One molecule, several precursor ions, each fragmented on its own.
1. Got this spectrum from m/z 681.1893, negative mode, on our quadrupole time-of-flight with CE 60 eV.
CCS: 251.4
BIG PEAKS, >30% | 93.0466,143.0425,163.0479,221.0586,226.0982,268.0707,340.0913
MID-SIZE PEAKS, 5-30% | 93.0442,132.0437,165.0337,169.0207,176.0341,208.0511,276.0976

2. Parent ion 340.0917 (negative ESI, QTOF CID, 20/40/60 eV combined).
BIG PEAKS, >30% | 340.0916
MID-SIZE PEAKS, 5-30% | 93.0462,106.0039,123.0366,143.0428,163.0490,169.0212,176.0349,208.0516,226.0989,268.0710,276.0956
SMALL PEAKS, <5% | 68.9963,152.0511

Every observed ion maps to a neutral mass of 341.0983 from 681.1893 as [2M-H]-, 341.0990 from 340.0917 as [M-H]-.
Formula:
C15H14F3N3O3
Formula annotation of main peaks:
from the [2M-H]- precursor, 340.0913 C15H13F3N3O3-; 268.0707 C12H9F3N3O-; 226.0982 C13H12N3O-; 143.0425 C6H5F2N2-; 93.0442 C5H5N2-
Proposed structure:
CCn1ncc(C(=O)NCc2cccc(C(=O)O)c2)c1C(F)(F)F
